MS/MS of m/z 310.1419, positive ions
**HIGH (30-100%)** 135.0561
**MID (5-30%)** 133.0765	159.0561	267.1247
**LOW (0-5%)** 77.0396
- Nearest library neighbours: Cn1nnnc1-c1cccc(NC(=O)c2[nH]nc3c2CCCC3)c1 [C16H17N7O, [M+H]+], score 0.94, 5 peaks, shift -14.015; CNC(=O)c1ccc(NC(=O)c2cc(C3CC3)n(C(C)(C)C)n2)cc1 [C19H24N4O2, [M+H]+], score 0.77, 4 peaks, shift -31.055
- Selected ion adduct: [M+H]+
- Give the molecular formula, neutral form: C15H15N7O
- Proposed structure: n1nnc(-c2cccc(NC(=O)c3n[nH]c4c3CCC4)c2)n1C
- Which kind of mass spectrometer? Bruker timsTOF Pro 2
- CE: 40 eV
- CCS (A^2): 178.9
